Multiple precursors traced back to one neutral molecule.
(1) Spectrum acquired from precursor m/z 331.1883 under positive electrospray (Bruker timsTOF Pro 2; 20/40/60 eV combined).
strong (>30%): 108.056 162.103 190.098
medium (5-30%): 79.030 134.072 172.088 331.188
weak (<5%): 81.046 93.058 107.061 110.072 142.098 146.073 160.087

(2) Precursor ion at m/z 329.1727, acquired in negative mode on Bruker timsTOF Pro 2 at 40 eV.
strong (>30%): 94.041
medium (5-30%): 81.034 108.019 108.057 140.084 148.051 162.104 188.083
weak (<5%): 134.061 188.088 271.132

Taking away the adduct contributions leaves 330.1810 from 331.1883 as [M+H]+; 330.1800 from 329.1727 as [M-H]-.
Give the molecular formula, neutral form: C16H22N6O2. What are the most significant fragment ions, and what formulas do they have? from the [M-H]- precursor, 188.083 C10H10N3O-; 108.057 C5H6N3-; 108.019 C4H2N3O-; 94.041 C4H4N3-; 81.034 C5H5O-. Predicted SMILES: COCCn1ccc(NC(=O)C2CCN(c3cnccn3)CC2)n1.
